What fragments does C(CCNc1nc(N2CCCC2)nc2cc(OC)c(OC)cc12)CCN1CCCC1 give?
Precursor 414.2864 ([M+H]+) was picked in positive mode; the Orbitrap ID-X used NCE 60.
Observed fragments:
84.080:14[C5H10N+] 98.096:8[C6H12N+] 119.085:7 140.143:100[C9H18N+] 259.119:7[C13H15N4O2+] 287.151:13[C15H19N4O2+] 327.182:8[C18H23N4O2+] 343.213:8[C19H27N4O2+]
